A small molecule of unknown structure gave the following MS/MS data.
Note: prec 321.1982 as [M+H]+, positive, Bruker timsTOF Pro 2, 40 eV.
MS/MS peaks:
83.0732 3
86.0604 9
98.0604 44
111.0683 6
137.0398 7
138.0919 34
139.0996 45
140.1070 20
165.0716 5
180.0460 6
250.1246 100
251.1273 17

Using [M+H]+, the arithmetic 321.1982 - 1.0073 gives 320.1909 Da for M.
Exam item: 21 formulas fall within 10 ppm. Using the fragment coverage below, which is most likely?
C11H25FN8S +0.7 ppm, 90%
C18H25FN2O2 +2.9 ppm, 94%
C13H26ClFN6 +5.5 ppm, 90%
C21H24N2O +6.4 ppm, 94%
The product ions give C18H25FN2O2 and C21H24N2O the same support; formula: C18H25FN2O2 (+2.9 ppm, RDBE 7).
Diagnostic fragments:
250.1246 C14H17FNO2+, loss of C4H9N
180.0460 C9H7FNO2+, loss of C9H19N
140.1070 C8H14NO+, loss of C10H12FNO
139.0996 C8H13NO+, loss of C10H13FNO
138.0919 C8H12NO+, loss of C10H14FNO
137.0398 C8H6FO+, loss of C10H20N2O
111.0683 C6H9NO+, loss of C12H17FNO
98.0604 C5H8NO+, loss of C13H18FNO
86.0604 C4H8NO+, loss of C14H18FNO
For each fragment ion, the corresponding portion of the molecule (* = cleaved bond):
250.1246 *CCC(*)C(=O)N1CCC(Oc2cccc(F)c2)C1
140.1070 *C(=O)C1CCNC1C(C)C
139.0996 *C(=O)C1CCNC1C(C)C
138.0919 *C(=O)C1CCNC1C(C)C
Final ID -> C1CC(C(=O)N2CCC(Oc3cccc(F)c3)C2)C(C(C)C)N1 | C18H25FN2O2
